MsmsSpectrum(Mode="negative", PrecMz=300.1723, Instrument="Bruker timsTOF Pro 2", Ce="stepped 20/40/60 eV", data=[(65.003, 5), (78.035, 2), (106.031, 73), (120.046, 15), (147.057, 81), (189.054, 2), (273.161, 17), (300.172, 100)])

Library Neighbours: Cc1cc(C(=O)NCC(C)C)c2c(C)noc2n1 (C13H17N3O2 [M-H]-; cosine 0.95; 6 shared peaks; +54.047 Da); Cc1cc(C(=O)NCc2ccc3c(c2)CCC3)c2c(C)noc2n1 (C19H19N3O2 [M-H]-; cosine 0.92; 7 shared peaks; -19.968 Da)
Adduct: [M-H]-
Formula: C17H23N3O2
Fragments: 273.161 C16H21N2O2-; 147.057 C8H7N2O-; 65.003 C4HO-
Smiles: Cc1cc(C(=O)NC2CCCCCCC2)c2c(C)noc2n1
Name: N-cyclooctyl-3,6-dimethyl-[1,2]oxazolo[5,4-b]pyridine-4-carboxamide
